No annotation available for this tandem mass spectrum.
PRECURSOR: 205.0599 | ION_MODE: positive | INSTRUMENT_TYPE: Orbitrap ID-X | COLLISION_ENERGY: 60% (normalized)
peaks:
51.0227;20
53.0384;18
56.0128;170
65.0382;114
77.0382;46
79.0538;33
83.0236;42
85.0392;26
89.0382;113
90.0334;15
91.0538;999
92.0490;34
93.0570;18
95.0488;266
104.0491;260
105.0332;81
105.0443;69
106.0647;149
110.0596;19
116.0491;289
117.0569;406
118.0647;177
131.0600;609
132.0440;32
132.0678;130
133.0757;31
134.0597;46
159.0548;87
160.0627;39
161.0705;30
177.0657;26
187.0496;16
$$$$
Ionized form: [M+H]+
Predicted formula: C10H8N2O3
Which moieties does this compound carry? carboxylic acid, benzene ring, imidazole
Proposed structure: O=C(O)c1ccc(-n2cc[nH]c2=O)cc1
